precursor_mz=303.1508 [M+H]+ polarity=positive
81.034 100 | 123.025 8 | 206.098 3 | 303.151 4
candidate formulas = C8H21F2N6O2P (+1.2 ppm), C17H19FN2O2 (+1.5 ppm), C15H24FO3P (-3.9 ppm); 31 CHNOPSFCl formulas within 10 ppm
formula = C17H19FN2O2
groups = amide; secondary amine; benzene ring; piperidine; furan; aryl fluoride
smiles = O=C(c1ccccc1F)N1CCC(NCc2ccco2)CC1
instrument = Bruker timsTOF Pro 2
collision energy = 20/40/60 eV combined
ccs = 167.5
